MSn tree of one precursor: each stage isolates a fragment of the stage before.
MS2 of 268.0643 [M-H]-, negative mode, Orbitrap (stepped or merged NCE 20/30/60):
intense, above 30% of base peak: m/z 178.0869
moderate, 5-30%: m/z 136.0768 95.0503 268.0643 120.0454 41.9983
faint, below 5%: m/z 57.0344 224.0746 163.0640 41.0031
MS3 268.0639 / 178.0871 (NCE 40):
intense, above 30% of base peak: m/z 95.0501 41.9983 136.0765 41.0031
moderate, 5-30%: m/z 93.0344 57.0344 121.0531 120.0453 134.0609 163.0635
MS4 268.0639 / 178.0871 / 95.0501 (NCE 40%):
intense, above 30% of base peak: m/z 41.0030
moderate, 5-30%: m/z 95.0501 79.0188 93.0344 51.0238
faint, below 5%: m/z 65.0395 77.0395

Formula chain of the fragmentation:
C12H14NO4S-, minus C2H2O2S gives C10H12NO2-, minus C4H5NO gives C6H7O-
{"formula": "C12H15NO4S", "smiles": "Cc1cc(C(=O)NC2(C(=O)O)CCSC2)c(C)o1"}
